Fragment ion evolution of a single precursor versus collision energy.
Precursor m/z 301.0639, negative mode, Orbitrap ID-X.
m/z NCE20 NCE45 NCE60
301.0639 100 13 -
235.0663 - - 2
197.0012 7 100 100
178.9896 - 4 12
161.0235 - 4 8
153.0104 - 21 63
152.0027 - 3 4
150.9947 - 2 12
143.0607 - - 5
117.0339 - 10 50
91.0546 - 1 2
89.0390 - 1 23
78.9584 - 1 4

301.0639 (C17H14ClO3-) dominates at low energy and 197.0012 (C9H6ClO3-) at high energy.
{"adduct": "[M-H]-", "fragments": "197.0012 C9H6ClO3-; 178.9896 C9H4ClO2-; 153.0104 C8H6ClO-; 150.9947 C8H4ClO-; 117.0339 C8H5O-; 89.0390 C7H5-", "formula": "C17H15ClO3", "smiles": "c1cc(C=CC(=O)OCCc2ccccc2)cc(O)c1Cl"}
